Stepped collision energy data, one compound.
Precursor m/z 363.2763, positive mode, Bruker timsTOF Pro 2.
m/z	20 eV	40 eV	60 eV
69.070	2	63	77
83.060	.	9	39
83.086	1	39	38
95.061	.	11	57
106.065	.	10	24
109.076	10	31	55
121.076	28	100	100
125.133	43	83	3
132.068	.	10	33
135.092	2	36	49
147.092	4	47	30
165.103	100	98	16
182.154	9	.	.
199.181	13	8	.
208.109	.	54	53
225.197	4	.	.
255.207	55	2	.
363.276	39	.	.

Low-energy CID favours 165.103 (C9H13N2O+), whereas high-energy CID favours 121.076 (C7H9N2+).
1. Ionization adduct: [M+H]+
2. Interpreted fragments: 255.207 C14H27N2O2+, 208.109 C10H14N3O2+, 199.181 C11H23N2O+, 165.103 C9H13N2O+, 147.092 C9H11N2+, 135.092 C8H11N2+, 132.068 C8H8N2+, 125.133 C9H17+
3. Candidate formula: C20H34N4O2
4. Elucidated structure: CN(C(=O)NC1CCOC(c2ccnn2C)C1)C1CCCC1C(C)(C)C
